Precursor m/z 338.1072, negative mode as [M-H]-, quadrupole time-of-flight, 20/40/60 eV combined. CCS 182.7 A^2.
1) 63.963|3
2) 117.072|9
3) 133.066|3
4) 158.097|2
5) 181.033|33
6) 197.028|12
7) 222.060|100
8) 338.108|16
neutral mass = 339.1140
formula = C16H21NO5S
precursor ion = C16H20NO5S-
fragments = 222.060 C11H12NO2S-; 181.033 C9H9O2S-; 117.072 C9H9-; 63.963 O2S-
groups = carboxylic acid, sulfonamide, benzene ring, morpholine
smiles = CC1(C)CN(S(=O)(=O)c2ccc(C3CC3)cc2)C(C(=O)O)CO1
name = 4-(4-cyclopropylbenzenesulfonyl)-6,6-dimethylmorpholine-3-carboxylic acid
